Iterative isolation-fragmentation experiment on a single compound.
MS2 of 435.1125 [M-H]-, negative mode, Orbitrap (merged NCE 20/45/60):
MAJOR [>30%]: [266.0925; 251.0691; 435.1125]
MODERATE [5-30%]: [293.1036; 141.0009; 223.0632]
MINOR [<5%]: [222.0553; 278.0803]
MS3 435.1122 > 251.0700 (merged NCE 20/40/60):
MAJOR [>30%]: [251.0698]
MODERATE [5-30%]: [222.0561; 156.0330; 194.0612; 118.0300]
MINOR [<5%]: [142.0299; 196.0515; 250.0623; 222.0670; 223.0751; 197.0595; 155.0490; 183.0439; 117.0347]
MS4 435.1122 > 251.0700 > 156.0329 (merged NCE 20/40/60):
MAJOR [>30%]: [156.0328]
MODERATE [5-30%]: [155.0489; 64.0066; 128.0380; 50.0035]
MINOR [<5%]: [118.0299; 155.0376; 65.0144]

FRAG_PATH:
C22H19N4O4S- -(C8H10NO2S)-> C14H9N3O2- -(C5H5NO)-> C9H4N2O-
FORMULA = C22H20N4O4S
SMILES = COc1ccc(-c2cc3nc4c(c(=O)n3[nH]2)CN(S(=O)(=O)c2ccccc2)CC4)cc1
NAME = 2-(4-methoxyphenyl)-7-(phenylsulfonyl)-5,6,7,8-tetrahydropyrazolo[1,5-a]pyrido[4,3-d]pyrimidin-9(1H)-one
